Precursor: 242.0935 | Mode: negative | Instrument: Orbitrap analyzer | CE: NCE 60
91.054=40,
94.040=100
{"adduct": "[M-H]-", "neutral_mass": "243.1008", "formula": "C13H13N3O2", "class": "Organic acids and derivatives > Carboxylic acids and derivatives > Amino acids, peptides, and analogues", "smiles": "O=C(O)C(Cc1ccccc1)Nc1ncccn1"}
